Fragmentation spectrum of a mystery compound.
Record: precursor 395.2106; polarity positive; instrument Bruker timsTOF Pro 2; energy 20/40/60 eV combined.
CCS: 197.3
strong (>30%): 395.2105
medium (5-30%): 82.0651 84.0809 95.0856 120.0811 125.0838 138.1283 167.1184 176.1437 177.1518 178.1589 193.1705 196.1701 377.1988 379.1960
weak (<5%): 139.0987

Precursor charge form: [M+H]+. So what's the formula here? C21H31ClN2O3. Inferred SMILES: CC(Oc1ccccc1Cl)C(=O)NC1CCN(CC2(O)CCCCC2)CC1.
